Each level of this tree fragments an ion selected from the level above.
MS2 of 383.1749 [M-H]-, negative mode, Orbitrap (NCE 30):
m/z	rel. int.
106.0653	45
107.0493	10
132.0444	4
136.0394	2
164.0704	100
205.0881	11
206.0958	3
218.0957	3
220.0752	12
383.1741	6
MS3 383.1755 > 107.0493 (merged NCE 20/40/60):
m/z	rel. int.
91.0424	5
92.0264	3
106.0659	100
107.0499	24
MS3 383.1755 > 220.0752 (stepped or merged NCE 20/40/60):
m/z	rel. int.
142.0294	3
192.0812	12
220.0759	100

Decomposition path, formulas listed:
C25H23N2O2- -(C18H16N2O)-> C7H7O-
Provide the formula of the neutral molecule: C25H24N2O2. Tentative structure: Cc1cccc(OCC(=O)NCC(c2ccccc2)c2c[nH]c3ccccc23)c1.
